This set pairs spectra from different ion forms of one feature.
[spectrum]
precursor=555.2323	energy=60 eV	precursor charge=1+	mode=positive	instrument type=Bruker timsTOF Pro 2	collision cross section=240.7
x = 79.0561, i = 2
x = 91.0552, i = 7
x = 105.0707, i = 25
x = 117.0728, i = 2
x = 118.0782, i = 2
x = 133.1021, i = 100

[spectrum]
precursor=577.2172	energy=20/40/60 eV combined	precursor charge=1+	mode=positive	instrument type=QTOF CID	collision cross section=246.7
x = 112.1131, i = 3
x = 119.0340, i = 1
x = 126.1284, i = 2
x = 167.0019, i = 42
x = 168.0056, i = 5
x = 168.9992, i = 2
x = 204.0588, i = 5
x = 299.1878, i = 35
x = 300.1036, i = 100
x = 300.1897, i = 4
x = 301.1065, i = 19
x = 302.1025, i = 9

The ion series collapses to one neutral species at 277.1125 from 555.2323 as [2M+H]+; 277.1140 from 577.2172 as [2M+Na]+.
1. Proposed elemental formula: C15H19NO2S
2. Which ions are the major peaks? from the [2M+Na]+ precursor, 300.1036 C15H19NNaO2S+, 204.0588 C10H13NaOS+, 167.0019 C5H6NNaO2S+
3. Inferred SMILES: c1c(CS(=O)Cc2ccc(C(C)C)cc2)noc1C
